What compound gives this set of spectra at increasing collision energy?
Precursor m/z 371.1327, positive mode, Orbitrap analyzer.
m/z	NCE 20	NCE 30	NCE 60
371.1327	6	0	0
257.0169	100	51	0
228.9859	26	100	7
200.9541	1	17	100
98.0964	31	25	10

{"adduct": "[M+H]+", "fragments": "257.0169 C11H14BrO2+, 228.9859 C9H10BrO2+, 98.0964 C6H12N+", "formula": "C17H27BrN2O2", "smiles": "CCOc1cc(CNCC2CCNCC2)cc(Br)c1OCC"}
